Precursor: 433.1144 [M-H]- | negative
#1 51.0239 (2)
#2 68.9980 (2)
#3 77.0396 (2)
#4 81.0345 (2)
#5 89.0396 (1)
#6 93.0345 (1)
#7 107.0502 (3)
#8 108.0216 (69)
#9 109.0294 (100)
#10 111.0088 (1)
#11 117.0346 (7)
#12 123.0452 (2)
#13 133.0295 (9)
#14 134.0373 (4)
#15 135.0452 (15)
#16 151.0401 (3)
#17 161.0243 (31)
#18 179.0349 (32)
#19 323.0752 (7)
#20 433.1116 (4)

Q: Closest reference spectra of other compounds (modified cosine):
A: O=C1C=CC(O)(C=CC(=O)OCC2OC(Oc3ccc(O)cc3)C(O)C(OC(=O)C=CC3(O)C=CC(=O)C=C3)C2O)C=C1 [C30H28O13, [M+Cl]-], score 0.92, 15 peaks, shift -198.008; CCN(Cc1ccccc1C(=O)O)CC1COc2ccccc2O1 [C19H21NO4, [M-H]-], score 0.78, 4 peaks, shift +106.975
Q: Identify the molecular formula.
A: C21H22O10
Q: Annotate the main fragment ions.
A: 179.0349 C9H7O4-, 161.0243 C9H5O3-, 135.0452 C8H7O2-, 109.0294 C6H5O2-, 108.0216 C6H4O2-
Q: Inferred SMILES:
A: O=C1C=CC(O)(C=CC(=O)OCC2OC(Oc3ccc(O)cc3)C(O)C(O)C2O)C=C1
Q: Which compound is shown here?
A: Robustaside D
Q: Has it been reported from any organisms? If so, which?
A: Grevillea robusta
Q: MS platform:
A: Orbitrap ID-X, MSn scans merged into one pseudo-MS2
Q: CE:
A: NCE 20/30/40/60 merged
